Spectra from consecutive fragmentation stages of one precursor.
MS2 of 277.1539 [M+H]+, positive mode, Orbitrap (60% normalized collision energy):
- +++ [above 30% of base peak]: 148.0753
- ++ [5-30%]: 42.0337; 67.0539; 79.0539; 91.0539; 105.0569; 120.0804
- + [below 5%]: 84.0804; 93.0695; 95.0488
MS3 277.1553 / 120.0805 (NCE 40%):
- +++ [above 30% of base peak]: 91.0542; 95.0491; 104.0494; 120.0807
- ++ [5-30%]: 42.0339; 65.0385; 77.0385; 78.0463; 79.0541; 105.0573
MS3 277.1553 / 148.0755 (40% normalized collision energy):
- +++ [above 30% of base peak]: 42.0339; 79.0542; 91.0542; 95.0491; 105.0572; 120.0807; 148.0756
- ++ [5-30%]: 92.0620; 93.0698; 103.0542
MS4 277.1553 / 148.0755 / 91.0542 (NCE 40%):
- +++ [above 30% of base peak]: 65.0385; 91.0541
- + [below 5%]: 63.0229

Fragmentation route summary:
C15H21N2O3+, minus C7H11NO3 gives C8H10N+
C15H21N2O3+, minus C6H11NO2 gives C9H10NO+, minus C2H3NO gives C7H7+
{"formula": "C15H20N2O3", "smiles": "CN(C)c1ccc(C(=O)N2CCC(C(=O)O)CC2)cc1"}
